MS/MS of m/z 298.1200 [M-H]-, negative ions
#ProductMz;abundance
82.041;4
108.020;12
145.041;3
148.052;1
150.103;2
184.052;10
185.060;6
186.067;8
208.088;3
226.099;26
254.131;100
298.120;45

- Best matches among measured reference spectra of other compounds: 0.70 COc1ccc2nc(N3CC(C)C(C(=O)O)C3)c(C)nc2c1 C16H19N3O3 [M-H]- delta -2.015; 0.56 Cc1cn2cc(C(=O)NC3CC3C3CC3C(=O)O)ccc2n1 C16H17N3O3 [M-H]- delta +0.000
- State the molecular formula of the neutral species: C16H17N3O3
- Proposed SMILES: O=C(O)c1cccc(C(=O)Nc2ccnn2CC2CCC2)c1
- MS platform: Bruker timsTOF Pro 2
- CE: stepped 20/40/60 eV
- Collision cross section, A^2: 173.4
